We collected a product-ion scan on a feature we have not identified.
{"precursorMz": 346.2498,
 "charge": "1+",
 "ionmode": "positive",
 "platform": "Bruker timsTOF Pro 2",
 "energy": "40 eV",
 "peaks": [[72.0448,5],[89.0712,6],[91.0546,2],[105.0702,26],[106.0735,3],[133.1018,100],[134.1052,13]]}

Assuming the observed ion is [M+H]+, M is 346.2498 - 1.0073 = 345.2425 Da.
10 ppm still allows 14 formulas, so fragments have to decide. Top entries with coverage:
C13H31N9S +0.6 ppm, 90%
C20H31N3O2 +2.6 ppm, 100%
C13H28FN9O +7.1 ppm, 100%
Tied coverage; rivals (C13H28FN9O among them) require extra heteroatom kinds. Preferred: C20H31N3O2, +2.6 ppm, RDBE 7.
Here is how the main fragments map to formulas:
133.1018 C10H13+, loss of C10H19N3O2
105.0702 C8H9+, loss of C12H23N3O2
89.0712 C3H9N2O+, loss of C17H23NO
72.0448 C3H6NO+, loss of C17H26N2O
Fragment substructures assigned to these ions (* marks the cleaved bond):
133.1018 *C(C)c1ccc(CC)cc1
105.0702 *c1ccc(CC)cc1
Everything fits CCc1ccc(C(C)NC(=O)CCNC(=O)NC2CCCCC2)cc1, a C20H31N3O2 molecule.
